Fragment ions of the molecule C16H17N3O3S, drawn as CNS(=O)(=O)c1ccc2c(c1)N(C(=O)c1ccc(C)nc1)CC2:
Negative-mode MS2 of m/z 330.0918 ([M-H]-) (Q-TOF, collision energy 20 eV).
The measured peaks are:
93.998 33 CH4NO2S-
211.056 12 C9H11N2O2S-
235.088 44 C15H11N2O-
251.082 23
282.047 25 C15H10N2O2S-
300.058 13 C15H12N2O3S-
328.079 23
330.092 100 C16H16N3O3S-
